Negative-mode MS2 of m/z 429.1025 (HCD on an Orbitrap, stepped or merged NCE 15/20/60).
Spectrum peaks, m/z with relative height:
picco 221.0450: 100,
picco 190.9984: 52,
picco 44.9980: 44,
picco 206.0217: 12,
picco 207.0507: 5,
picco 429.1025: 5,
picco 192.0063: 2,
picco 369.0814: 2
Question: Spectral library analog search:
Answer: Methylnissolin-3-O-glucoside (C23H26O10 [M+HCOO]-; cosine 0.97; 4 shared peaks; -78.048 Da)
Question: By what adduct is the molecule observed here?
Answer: [M+HCOO]-
Question: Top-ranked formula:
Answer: C17H20O10
Question: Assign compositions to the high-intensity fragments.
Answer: 221.0450 C11H9O5-; 206.0217 C10H6O5-; 44.9980 CHO2-
Question: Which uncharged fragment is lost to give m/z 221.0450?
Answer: C7H12O7
Question: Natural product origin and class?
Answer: Shikimates and Phenylpropanoids; Coumarins; Simple coumarins
Question: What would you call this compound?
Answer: 6,7-dimethoxy-8-[(2S,3R,4S,5S,6R)-3,4,5-trihydroxy-6-(hydroxymethyl)oxan-2-yl]oxychromen-2-one
Question: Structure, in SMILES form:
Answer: COc1cc2ccc(=O)oc2c(OC2OC(CO)C(O)C(O)C2O)c1OC
Question: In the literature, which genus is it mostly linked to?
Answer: Salsola
